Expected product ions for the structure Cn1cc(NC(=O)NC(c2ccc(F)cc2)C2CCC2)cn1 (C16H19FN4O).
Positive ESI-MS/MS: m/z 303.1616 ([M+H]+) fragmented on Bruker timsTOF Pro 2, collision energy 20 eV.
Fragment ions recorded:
strong (>30%): 303.162 124.051 163.093 109.046
medium (5-30%): 141.078
weak (<5%): 98.072 67.055
